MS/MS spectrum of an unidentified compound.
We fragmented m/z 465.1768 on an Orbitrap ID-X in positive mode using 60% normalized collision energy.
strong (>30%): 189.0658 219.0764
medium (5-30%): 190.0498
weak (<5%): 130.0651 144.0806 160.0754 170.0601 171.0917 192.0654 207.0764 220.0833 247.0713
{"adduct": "[M+H]+", "formula": "C24H24N4O6", "smiles": "COC(=O)C(Cc1c[nH]c2ccccc12)NC(=O)Cn1cnc2cc(OC)c(OC)cc2c1=O"}
